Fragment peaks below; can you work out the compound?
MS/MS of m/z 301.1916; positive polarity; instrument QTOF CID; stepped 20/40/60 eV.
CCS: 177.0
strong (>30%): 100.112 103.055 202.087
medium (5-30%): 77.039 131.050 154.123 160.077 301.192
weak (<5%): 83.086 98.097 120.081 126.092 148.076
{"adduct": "[M+H-NH3]+", "formula": "C18H27N3O2", "smiles": "CC1CCCN(C(=O)CCNC(=O)C(C)(N)c2ccccc2)C1"}
